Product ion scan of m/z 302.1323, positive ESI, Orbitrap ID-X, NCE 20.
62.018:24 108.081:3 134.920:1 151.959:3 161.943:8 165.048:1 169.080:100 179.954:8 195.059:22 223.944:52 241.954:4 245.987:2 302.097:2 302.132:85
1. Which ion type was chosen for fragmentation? [M+H]+
2. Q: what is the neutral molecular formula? C16H19N3OS
3. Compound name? 1-(4-methylphenyl)-3-(6-methyl-4,5,6,7-tetrahydro-1,3-benzothiazol-2-yl)urea
4. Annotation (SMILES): Cc1ccc(NC(=O)Nc2nc3c(s2)CC(C)CC3)cc1
